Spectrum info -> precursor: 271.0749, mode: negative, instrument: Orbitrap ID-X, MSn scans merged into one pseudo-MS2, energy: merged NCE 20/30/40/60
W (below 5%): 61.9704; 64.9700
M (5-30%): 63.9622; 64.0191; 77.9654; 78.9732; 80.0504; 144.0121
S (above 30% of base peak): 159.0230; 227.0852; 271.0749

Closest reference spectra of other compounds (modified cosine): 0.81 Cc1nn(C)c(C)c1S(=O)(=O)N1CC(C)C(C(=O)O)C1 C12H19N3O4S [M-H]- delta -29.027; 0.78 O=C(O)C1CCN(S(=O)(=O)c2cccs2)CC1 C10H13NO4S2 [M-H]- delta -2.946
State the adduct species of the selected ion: [M-H]-
Possible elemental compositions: C8H14F2N2O6 (+0.7 ppm), C17H11F3 (+3.3 ppm), C11H16N2O4S (-3.3 ppm), C9H10F2N6O2 (-4.2 ppm), C11H13FN2O5 (+4.9 ppm); 19 CHNOPSFCl formulas within 5 ppm
Empirical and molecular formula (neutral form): C11H16N2O4S
Annotate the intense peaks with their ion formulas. 227.0852 C10H15N2O2S-, 159.0230 C5H7N2O2S-, 144.0121 C5H6NO2S-, 78.9732 HNO2S-, 77.9654 NO2S-
Ring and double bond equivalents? 5
What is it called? 1-[(1-methyl-1H-pyrrol-3-yl)sulfonyl]piperidine-4-carboxylic acid
Resolved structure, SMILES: Cn1ccc(S(=O)(=O)N2CCC(C(=O)O)CC2)c1
